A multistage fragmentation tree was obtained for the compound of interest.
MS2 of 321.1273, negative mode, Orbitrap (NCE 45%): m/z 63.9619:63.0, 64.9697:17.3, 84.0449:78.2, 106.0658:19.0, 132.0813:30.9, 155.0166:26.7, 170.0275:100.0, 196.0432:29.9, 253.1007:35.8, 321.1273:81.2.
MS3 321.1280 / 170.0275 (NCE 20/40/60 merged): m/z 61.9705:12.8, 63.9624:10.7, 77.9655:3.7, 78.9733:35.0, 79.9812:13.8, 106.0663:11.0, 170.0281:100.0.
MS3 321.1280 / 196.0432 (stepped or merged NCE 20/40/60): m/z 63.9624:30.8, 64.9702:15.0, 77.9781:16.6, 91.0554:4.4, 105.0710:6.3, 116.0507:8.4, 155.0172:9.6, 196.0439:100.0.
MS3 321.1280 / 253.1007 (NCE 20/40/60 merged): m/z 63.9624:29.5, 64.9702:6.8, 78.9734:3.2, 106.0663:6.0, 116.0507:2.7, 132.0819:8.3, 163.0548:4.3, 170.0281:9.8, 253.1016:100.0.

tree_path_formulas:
C16H21N2O3S-, minus C9H13NO gives C7H8NO2S-
C16H21N2O3S-, minus C7H11NO gives C9H10NO2S-
C16H21N2O3S-, minus C4H4O gives C12H17N2O2S-
{"adduct": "[M-H]-", "formula": "C16H22N2O3S", "smiles": "Cc1ccccc1S(=O)(=O)NC1CCN(C(=O)C2CC2)CC1"}
